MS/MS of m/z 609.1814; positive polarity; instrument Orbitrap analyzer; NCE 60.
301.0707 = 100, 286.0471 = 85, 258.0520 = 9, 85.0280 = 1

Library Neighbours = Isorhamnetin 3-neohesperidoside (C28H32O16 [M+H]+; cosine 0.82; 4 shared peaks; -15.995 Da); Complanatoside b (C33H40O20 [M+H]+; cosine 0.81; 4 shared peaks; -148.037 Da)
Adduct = [M+H]+
Neutral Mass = 608.1741
Formula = C28H32O15
Np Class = Shikimates and Phenylpropanoids > Flavonoids > Flavones
Smiles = COc1ccc(-c2cc(=O)c3c(O)cc(OC4OC(CO)C(O)C(O)C4OC4OC(C)C(O)C(O)C4O)cc3o2)cc1O
Name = Neodiosmin
